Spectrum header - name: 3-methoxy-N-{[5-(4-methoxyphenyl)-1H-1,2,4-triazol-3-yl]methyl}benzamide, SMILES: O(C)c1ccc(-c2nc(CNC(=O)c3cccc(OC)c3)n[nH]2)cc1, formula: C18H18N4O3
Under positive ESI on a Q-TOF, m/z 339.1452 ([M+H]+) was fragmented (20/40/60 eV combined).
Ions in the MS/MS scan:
77.039; 23 [C6H5+]
92.026; 15
107.050; 36 [C7H7O+]
134.061; 15 [C8H8NO+]
135.045; 100 [C8H7O2+]
188.082; 38 [C10H10N3O+]
339.146; 81 [C18H19N4O3+]
Collision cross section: 185.9
